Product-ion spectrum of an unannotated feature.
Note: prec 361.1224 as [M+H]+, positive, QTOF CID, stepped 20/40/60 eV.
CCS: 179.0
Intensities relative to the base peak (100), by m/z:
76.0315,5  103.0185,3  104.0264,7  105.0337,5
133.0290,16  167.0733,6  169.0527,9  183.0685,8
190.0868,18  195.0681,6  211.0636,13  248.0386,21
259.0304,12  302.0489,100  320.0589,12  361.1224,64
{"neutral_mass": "360.1144", "precursor_ion": "C18H21N2O4S+", "fragments": "302.0489 C15H12NO4S+; 190.0868 C11H12NO2+; 133.0290 C8H5O2+; 105.0337 C7H5O+; 104.0264 C7H4O+; 103.0185 C7H3O+; 76.0315 C6H4+", "diagnostic_ions": "105.0337 = benzoyl", "formula": "C18H20N2O4S", "rdbe": "10", "groups": "amide; benzene ring", "smiles": "CCN(C)C(=O)c1cccc(C(=O)Nc2ccc(S(C)(=O)=O)cc2)c1"}
